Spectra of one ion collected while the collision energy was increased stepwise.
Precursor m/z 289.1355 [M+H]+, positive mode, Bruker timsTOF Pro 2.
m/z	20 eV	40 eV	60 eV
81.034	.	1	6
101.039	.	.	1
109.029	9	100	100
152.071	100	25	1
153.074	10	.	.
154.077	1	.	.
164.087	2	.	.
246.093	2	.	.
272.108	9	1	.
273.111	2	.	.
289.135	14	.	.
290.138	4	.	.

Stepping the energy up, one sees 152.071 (C8H10NO2+) lose its lead to 109.029 (C6H5O2+).
1. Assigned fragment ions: 152.071 C8H10NO2+; 109.029 C6H5O2+
2. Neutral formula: C16H17FN2O2
3. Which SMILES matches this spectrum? Cc1ccoc1C(=O)N1CCNC(c2cccc(F)c2)C1
4. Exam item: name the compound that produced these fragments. 3-(3-fluorophenyl)-1-(3-methylfuran-2-carbonyl)piperazine
